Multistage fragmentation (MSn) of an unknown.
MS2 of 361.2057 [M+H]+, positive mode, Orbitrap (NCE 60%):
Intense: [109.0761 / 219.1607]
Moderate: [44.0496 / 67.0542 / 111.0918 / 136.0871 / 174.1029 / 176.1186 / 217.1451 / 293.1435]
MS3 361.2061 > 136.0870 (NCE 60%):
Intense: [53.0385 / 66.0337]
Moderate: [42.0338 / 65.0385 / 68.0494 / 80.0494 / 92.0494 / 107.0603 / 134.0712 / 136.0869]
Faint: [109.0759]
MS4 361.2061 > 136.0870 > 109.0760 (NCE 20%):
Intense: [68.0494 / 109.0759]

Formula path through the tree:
C19H29N4OS+ -(C12H19NOS)-> C7H10N3+ -(CHN)-> C6H9N2+
{"formula": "C19H28N4OS", "smiles": "Cc1ncnc(N2CC3CN(C(=O)CSC4CCCC4)CC3C2)c1C"}
